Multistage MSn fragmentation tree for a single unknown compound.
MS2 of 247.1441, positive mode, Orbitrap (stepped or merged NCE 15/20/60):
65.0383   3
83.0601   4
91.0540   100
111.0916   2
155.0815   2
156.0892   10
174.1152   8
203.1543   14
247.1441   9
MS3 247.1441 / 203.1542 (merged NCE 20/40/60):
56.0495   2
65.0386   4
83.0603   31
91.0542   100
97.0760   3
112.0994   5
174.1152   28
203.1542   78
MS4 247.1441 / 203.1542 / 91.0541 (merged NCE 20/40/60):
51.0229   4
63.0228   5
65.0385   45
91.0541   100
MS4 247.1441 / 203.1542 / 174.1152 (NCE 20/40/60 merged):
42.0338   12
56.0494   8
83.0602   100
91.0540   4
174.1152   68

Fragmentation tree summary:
C14H19N2O2+, minus CO2 gives C13H19N2+, minus C6H12N2 gives C7H7+
C14H19N2O2+, minus CO2 gives C13H19N2+, minus C2H5 gives C11H14N2+
Q: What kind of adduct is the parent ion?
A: [M+H]+
Q: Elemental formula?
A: C14H18N2O2
Q: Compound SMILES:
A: c1ccc(COC(=O)N2CCNCC23CC3)cc1
